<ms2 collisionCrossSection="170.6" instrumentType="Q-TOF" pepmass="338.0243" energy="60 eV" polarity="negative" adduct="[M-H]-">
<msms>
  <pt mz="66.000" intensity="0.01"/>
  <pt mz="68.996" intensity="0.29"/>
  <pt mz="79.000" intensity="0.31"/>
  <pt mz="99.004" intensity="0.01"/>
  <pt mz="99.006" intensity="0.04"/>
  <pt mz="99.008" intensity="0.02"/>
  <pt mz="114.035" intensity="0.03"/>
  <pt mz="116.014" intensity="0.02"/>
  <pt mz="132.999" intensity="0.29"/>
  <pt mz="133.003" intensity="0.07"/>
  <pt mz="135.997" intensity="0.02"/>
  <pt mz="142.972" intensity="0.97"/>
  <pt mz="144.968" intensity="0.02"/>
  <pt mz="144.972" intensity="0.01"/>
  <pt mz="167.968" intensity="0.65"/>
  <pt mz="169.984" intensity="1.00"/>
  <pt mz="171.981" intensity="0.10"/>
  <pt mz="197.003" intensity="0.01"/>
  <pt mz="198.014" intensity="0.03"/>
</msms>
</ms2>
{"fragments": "167.968 C7H3ClNS-, 132.999 C7H3NS-, 99.006 C2H2F3O-, 79.000 C2HF2O-, 68.996 CF3-", "formula": "C13H13ClF3NO2S", "rdbe": "6", "smiles": "O=C(COCC(F)(F)F)NC1CCSc2ccc(Cl)cc21"}
